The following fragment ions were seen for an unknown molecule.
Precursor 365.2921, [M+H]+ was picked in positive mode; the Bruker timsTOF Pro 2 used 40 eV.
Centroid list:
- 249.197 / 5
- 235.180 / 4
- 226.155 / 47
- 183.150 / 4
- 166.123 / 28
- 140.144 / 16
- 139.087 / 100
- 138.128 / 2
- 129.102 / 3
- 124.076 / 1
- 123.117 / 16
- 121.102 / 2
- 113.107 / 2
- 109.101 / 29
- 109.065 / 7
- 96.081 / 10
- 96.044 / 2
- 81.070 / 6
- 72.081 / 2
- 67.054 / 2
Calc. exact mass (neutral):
364.2838
What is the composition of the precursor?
C20H37N4O2+
Major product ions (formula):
226.155 C11H20N3O2+, 139.087 C7H11N2O+, 109.101 C8H13+
Composition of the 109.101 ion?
C8H13+
Loss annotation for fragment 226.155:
C9H17N
Based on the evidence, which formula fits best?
C20H36N4O2
Sum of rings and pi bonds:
5
Contained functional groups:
amide, tertiary amine, urea, piperidine, pyrrolidine
Compound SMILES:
C(C(=O)NCCC)N1CCC(NC(=O)N2CC(C)(C)C3CCCC32)CC1
